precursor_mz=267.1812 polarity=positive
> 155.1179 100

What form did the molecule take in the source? [M+H]+
Formulas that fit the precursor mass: C13H22N4O2 (-1.3 ppm), C8H23ClN8 (+1.9 ppm), C12H26O6 (+3.7 ppm)
Formula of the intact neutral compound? C13H22N4O2
Main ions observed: 155.1179 C8H15N2O+
Structure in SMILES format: CC(=O)N1CCN(C(C)c2nc(C(C)C)no2)CC1
Instrument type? Orbitrap ID-X
CE: NCE 15%
